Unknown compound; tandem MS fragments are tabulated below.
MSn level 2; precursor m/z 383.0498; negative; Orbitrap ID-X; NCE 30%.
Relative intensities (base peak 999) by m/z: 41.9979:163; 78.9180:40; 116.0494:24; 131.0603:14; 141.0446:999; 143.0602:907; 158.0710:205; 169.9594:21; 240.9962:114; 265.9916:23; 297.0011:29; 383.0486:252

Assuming [M-H]-, subtracting the adduct gives 383.0498 + 1.0073 = 384.0571 Da for the neutral.
Elemental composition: C18H17BrN4O, -3.9 ppm, RDBE 12.
So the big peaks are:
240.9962 C9H10BrN2O-, loss of C9H6N2
158.0710 C9H8N3-, loss of C9H8BrNO
143.0602 C9H7N2-, loss of C9H9BrN2O
141.0446 C9H5N2-, loss of C9H11BrN2O
41.9979 CNO-, loss of C17H16BrN3; cyanate
What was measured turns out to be CC(Nc1ccc(Br)cc1)C(=O)NN=Cc1c[nH]c2ccccc12, i.e. C18H17BrN4O.
Stereochemistry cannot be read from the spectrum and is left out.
